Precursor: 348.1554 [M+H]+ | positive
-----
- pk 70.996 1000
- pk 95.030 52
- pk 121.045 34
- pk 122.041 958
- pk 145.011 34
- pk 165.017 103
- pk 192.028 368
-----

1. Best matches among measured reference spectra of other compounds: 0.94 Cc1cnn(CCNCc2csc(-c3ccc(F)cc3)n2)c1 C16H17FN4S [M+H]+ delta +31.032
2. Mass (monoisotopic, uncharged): 347.1468
3. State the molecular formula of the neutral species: C18H22FN3OS
4. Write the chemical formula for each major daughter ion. 192.028 C10H7FNS+; 95.030 C6H4F+
5. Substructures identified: lactam, secondary amine, benzene ring, thiazole, aryl fluoride
6. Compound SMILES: CCC1(CC)CNC(=O)C1NCc1csc(-c2ccc(F)cc2)n1
7. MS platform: Bruker timsTOF Pro 2
8. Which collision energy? 60 eV
